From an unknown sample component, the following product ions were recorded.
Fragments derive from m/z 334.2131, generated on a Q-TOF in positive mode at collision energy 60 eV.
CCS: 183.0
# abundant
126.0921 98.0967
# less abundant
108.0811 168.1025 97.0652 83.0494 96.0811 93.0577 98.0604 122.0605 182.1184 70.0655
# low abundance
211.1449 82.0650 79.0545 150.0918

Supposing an [M+H]+ ion, M works out to 334.2131 - 1.0073 = 333.2058 Da.
Mass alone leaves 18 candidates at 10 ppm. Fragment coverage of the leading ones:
C15H28FN3O4 -1.7 ppm, 96%
C18H27N3O3 +1.7 ppm, 100%
C12H28N7O2P +4.8 ppm, 100%
C11H24FN9O2 +6.4 ppm, 100%
Tie-break: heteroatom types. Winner C18H27N3O3 (+1.7 ppm, RDBE 7); runner-up C12H28N7O2P needs more element kinds.
Main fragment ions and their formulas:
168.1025 C9H14NO2+, loss of C9H14N2O
126.0921 C7H12NO+, loss of C11H16N2O2
108.0811 C7H10N+, loss of C11H18N2O3
98.0967 C6H12N+, loss of C12H16N2O3
97.0652 C6H9O+, loss of C12H19N3O2
96.0811 C6H10N+, loss of C12H18N2O3
83.0494 C5H7O+, loss of C13H21N3O2
Observed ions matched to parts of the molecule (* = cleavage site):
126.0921 *CN1CCC(C(*)O)CC1
98.0967 *CN1CCC(*)CC1
96.0811 *CN1CCC(*)CC1
Assigned: N-cyclopropyl-2-hydroxy-2-{1-[(4,5,6,7-tetrahydro-1,2-benzoxazol-3-yl)methyl]piperidin-4-yl}acetamide / C18H27N3O3 / O=C(NC1CC1)C(O)C1CCN(Cc2noc3c2CCCC3)CC1
